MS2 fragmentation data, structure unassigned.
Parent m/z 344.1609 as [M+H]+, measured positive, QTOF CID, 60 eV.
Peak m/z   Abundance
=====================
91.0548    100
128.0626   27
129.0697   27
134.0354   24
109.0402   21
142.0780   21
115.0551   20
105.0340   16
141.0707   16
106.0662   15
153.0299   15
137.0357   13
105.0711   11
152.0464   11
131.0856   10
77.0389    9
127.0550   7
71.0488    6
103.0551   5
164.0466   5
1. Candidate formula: C18H21N3O4
2. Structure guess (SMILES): Cn1ncc(C(=O)O)c1C(=O)NCC1(c2ccccc2)CCCCO1
